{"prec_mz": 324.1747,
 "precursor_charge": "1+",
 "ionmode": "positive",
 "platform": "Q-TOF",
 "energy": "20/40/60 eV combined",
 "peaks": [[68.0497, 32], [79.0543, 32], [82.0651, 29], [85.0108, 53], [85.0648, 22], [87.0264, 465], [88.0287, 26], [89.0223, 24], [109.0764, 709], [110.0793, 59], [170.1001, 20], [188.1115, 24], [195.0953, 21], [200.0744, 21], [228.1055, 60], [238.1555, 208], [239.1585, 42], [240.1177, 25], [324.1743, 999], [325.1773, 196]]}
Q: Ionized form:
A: [M+H]+
Q: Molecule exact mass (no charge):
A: 323.1667
Q: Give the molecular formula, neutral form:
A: C16H25N3O2S
Q: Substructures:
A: amide, thioether, pyrazole
Q: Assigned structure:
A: Cc1cc(C)n(CC(=O)N(CC2CCCO2)C2CCSC2)n1
